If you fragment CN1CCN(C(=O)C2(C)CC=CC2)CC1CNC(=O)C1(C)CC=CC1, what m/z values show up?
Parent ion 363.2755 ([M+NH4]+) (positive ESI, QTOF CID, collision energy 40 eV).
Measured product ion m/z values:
112.1137=69
139.0852=22 = C7H11N2O+
150.1268=92 = C10H16N+
154.1211=100 = C9H16NO+
Ion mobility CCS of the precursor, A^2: 187.7
